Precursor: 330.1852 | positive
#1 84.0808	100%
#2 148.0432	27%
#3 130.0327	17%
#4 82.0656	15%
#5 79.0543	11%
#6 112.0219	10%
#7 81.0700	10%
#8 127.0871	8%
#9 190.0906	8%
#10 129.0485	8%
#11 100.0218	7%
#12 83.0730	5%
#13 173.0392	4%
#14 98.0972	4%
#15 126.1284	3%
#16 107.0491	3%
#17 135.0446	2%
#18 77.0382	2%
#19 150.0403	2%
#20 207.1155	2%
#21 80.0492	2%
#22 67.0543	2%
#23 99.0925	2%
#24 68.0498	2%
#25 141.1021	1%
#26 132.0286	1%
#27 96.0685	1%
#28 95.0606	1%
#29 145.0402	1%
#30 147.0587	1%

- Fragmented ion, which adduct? [M+H]+
- Which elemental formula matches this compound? C15H27N3O3S
- What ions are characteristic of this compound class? 84.0808 = tetrahydropyridinium (piperidine type)
- How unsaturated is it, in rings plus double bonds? 4
- Structure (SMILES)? C#CC(NC(=O)NC1CCN(S(=O)(=O)C(C)C)CC1)C(C)C
- Instrument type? Bruker timsTOF Pro 2
- Which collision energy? 40 eV
- CCS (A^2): 173.4
